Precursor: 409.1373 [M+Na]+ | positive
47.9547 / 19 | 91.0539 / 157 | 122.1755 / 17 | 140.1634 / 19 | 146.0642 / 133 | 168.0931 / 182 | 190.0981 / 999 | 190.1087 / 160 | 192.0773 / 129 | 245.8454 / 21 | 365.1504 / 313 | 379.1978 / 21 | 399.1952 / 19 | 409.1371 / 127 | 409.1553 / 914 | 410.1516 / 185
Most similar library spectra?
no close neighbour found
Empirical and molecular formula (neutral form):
C20H22N2O6
What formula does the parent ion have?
C20H22N2NaO6+
Groups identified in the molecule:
carboxylic acid, amide, methoxy, benzene ring, pyridine
Structure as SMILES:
COc1cc2c(cc1OC)C(CC(=O)O)N(C(=O)c1cccc(=O)n1C)CC2
Which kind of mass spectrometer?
Bruker timsTOF Pro 2
Which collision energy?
20/40/60 eV combined
CCS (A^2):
206.7
